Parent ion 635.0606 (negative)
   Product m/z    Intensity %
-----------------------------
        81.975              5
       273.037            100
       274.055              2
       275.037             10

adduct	[2M-H]-
neutral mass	318.0344
formula	C11H14N2O5S2
fragments	273.037 C10H13N2O3S2-; 81.975 C3NS-
smiles	CC12COCC1CN(S(=O)(=O)c1csnc1C(=O)O)C2
instrument	Bruker timsTOF Pro 2
collision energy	60 eV
ccs	227.1
